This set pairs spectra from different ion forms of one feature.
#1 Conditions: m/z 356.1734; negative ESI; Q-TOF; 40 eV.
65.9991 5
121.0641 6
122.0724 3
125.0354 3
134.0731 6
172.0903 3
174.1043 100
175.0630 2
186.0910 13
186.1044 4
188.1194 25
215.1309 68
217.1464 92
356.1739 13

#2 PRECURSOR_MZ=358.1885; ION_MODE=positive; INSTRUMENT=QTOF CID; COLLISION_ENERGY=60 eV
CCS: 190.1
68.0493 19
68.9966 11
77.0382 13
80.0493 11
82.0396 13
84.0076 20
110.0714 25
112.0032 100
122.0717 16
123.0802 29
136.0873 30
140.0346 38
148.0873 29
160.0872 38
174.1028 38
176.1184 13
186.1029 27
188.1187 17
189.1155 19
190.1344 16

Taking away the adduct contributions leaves 357.1807 from 356.1734 as [M-H]-, 357.1812 from 358.1885 as [M+H]+.
Which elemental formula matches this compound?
C18H23N5O3
Peak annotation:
from the [M-H]- precursor, 217.1464 C12H17N4-; 215.1309 C12H15N4-; 188.1194 C11H14N3-; 174.1043 C10H12N3-; 121.0641 C8H9O-
Enter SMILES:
CCOc1cc(C(=O)N2CC(c3nc(C4CC4)n[nH]3)C(C3CC3)C2)on1
What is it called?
3-cyclopropyl-5-[(3R,4R)-4-cyclopropyl-1-(3-ethoxy-1,2-oxazole-5-carbonyl)pyrrolidin-3-yl]-1H-1,2,4-triazole
